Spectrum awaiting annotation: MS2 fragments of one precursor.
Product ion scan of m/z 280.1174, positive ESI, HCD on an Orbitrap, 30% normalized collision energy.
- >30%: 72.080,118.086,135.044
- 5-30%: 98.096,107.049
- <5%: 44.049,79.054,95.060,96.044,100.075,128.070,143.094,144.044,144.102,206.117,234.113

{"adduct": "[M+H]+", "formula": "C14H17NO5", "smiles": "CCCN(CC(=O)O)C(=O)C1COc2ccccc2O1"}
